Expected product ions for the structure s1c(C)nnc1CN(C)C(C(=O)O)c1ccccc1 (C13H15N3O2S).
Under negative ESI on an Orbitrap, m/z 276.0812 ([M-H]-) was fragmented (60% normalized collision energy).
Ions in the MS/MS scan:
>30% at m/z 57.9752 / 72.9987 / 113.0175 [C4H5N2S-].
5-30% at m/z 40.0188 [C2H2N-] / 63.9621 / 71.9909.
